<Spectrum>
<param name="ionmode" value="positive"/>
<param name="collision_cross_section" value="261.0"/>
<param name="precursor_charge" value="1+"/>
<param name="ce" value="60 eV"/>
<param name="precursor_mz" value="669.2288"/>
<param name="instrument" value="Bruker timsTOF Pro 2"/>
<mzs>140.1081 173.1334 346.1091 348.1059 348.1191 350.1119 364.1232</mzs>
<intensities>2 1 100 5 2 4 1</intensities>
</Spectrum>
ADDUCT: [2M+Na]+
FORMULA: C16H21NO4S
FRAGMENTS: 346.1091 C16H21NNaO4S+
GROUPS: sulfonamide, benzene ring, morpholine
NAME: 4-(2,3-dihydro-1-benzofuran-5-sulfonyl)-octahydro-2H-1,4-benzoxazine
SMILES: O=S(=O)(c1ccc2c(c1)CCO2)N1CCOC2CCCCC21
